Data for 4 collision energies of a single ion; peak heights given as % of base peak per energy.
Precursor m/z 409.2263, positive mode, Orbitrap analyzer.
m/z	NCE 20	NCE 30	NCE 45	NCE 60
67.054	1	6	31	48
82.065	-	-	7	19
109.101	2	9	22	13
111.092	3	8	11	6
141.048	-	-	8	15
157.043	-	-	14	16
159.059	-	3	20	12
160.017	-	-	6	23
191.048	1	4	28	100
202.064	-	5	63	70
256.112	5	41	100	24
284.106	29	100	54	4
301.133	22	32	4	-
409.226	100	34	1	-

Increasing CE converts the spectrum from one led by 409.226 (C20H33N4O3S+) to one led by 191.048 (C6H11N2O3S+).
Give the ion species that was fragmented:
[M+H]+
Label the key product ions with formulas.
301.133 C12H21N4O3S+; 284.106 C12H18N3O3S+; 256.112 C11H18N3O2S+; 202.064 C7H12N3O2S+; 191.048 C6H11N2O3S+; 160.017 C4H6N3O2S+; 159.059 C6H11N2OS+; 157.043 C6H9N2OS+
Anyone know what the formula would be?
C20H32N4O3S
Proposed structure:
CC(C)n1cnc(S(=O)(=O)N2CCC(C(=O)NCCC3=CCCCC3)CC2)c1
Title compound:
N-[2-(CYCLOHEX-1-EN-1-YL)ETHYL]-1-{[1-(PROPAN-2-YL)-1H-IMIDAZOL-4-YL]SULFONYL}PIPERIDINE-4-CARBOXAMIDE
